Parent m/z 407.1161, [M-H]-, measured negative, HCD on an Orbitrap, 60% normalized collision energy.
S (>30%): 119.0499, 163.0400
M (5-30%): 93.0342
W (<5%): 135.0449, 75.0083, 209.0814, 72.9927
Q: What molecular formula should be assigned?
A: C20H24O7S
Q: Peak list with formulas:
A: 163.0400 C9H7O3-; 135.0449 C8H7O2-; 119.0499 C8H7O-; 93.0342 C6H5O-; 75.0083 C2H3O3-
Q: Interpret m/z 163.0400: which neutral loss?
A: C11H16O4S
Q: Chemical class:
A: Phenylpropanoids and polyketides / Phenylpropanoic acids
Q: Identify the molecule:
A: Tesaglitazar
Q: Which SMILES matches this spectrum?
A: CCOC(Cc1ccc(OCCc2ccc(OS(C)(=O)=O)cc2)cc1)C(=O)O
